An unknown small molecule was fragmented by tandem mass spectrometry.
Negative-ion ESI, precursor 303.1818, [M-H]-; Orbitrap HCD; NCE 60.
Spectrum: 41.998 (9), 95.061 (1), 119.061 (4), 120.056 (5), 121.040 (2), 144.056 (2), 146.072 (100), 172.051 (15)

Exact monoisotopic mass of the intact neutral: 304.1899. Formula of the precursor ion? C16H23N4O2-. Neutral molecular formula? C16H24N4O2. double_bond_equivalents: 7. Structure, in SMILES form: CCCN(CC(C)(C)O)C(=O)Nc1ccn2cc(C)nc2c1.
